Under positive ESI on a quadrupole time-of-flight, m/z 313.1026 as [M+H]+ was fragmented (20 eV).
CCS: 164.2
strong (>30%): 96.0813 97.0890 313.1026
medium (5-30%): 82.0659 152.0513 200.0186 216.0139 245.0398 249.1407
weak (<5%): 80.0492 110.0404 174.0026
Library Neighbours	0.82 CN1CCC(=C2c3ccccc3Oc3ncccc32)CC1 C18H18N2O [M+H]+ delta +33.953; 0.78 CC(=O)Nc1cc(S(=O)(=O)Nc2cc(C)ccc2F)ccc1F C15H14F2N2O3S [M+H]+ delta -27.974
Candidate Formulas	C8H16F4N2O6 (+2.8 ppm), C13H22ClFO3S (-2.9 ppm), C14H17FN2O3S (+3.0 ppm), C17H16N2O2S (+6.6 ppm), C11H18F6OS (-9.4 ppm); 57 CHNOPSFCl formulas within 10 ppm
Formula	C14H17FN2O3S
Precursor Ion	C14H18FN2O3S+
Fragments	97.0890 C6H11N+, 96.0813 C6H10N+, 82.0659 C5H8N+
Rdbe	7
Smiles	O=S(=O)(c1ccc(F)c(NC(C)=O)c1)N1CCCC2CC21
